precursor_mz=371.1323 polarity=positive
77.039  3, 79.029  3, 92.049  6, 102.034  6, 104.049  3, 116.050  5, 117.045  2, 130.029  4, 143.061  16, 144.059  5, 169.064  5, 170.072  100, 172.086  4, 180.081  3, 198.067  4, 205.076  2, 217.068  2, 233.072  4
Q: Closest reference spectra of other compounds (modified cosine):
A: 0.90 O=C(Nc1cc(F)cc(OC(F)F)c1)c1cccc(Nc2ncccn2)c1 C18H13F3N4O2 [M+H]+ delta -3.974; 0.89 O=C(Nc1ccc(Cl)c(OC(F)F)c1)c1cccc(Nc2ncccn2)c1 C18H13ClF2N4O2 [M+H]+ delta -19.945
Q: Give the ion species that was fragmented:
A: [M+H]+
Q: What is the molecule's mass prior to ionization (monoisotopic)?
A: 370.1241
Q: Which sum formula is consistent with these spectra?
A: C19H16F2N4O2
Q: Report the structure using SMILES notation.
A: Cc1ccc(NC(=O)c2cccc(Nc3ncccn3)c2)cc1OC(F)F
Q: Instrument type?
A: Bruker timsTOF Pro 2
Q: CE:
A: 60 eV
Q: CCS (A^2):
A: 182.8
